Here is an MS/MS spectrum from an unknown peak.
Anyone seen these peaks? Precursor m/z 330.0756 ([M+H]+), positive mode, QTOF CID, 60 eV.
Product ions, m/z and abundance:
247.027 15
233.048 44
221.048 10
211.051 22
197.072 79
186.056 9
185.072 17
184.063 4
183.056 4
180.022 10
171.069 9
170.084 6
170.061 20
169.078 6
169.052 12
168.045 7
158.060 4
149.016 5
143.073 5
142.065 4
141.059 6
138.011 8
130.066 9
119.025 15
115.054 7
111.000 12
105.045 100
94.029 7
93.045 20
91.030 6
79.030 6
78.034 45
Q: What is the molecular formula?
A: C15H12ClN5O2
Q: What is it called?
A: N-[2-(2-chlorophenoxy)pyridin-4-yl]-2-(1H-1,2,4-triazol-1-yl)acetamide
Q: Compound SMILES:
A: O=C(Cn1cncn1)Nc1ccnc(Oc2ccccc2Cl)c1
